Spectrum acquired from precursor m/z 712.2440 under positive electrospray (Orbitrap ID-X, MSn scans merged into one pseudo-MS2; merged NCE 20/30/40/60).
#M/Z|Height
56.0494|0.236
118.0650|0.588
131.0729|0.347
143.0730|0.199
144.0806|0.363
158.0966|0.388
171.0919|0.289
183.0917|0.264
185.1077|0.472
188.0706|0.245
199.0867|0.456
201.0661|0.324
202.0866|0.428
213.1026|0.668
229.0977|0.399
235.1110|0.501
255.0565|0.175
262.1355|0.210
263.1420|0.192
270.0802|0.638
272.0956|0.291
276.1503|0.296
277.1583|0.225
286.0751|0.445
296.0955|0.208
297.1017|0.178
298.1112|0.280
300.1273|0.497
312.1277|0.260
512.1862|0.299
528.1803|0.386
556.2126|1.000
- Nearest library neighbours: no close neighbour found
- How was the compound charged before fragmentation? [M+H]+
- Candidate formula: C39H39Cl2N5O4
- Molecule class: Indolecarboxylic acids and derivatives
- Translate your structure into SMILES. Cc1cc(OCCCc2c3n(c4c(-c5c(C)nn(C)c5C)c(Cl)ccc24)C(C)CN(c2cn(C)c4ccc(C(=O)O)cc24)C3=O)cc(C)c1Cl
